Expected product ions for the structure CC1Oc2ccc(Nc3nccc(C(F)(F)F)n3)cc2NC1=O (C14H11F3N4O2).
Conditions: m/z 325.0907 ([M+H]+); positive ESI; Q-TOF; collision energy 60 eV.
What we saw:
(254.054,99)[C11H7F3N3O+]  (226.060,100)[C10H7F3N3+]  (225.052,41)  (214.060,18)  (206.053,52)  (156.056,18)[C9H6N3+]  (147.017,81)[C5H2F3N2+]  (135.056,51)
